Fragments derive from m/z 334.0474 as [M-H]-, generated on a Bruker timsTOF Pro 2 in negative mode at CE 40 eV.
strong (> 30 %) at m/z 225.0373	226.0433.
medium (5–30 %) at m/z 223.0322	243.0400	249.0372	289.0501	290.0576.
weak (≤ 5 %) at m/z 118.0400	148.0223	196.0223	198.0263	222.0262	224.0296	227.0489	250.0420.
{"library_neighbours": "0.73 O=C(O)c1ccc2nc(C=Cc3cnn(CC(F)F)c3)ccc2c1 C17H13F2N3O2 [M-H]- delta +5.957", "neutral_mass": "335.0540", "candidate_formulas": "C10H14F5N3S2 (-0.8 ppm), C15H11F2N3O2S (+2.0 ppm), C12H13Cl2F2N5 (+9.2 ppm); 95 CHNOPSFCl formulas within 10 ppm", "formula": "C15H11F2N3O2S", "fragments": "290.0576 C14H10F2N3S-, 289.0501 C14H9F2N3S-, 222.0262 C13H6N2S-", "neutral_losses": "CO2 (carbon dioxide) to 290.0576", "smiles": "O=C(O)c1ccc2nc(C=Cc3cnn(CC(F)F)c3)sc2c1"}
